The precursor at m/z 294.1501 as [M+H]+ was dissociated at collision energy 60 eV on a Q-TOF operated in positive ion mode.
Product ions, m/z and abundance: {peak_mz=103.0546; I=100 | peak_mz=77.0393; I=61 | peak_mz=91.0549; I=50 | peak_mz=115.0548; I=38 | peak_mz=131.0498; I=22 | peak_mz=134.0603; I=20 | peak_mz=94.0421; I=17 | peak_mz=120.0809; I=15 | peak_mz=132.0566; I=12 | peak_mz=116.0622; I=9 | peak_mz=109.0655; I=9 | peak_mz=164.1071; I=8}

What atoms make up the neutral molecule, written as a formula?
C19H19NO2
Proposed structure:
C1(NC(=O)C2Cc3ccccc32)(c2ccc(OC)cc2)CC1
